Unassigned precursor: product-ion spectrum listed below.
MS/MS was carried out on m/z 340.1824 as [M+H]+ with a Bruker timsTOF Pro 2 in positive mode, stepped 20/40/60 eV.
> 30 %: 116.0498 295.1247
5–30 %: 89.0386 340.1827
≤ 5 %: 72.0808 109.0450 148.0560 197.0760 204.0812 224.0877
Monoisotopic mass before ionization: 339.1747. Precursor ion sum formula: C20H23FN3O+. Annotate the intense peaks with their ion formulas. 295.1247 C18H16FN2O+, 224.0877 C15H11FN+, 116.0498 C8H6N+, 109.0450 C7H6F+, 89.0386 C7H5+. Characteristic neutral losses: C2H7N (dimethylamine or ethylamine) to 295.1247. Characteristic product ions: 109.0450 = fluorobenzyl. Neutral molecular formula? C20H22FN3O. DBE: 11. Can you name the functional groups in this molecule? amide, tertiary amine, nitrile, benzene ring, aryl fluoride. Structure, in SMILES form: CN(C)CCN(Cc1cccc(C#N)c1)C(=O)Cc1cccc(F)c1.
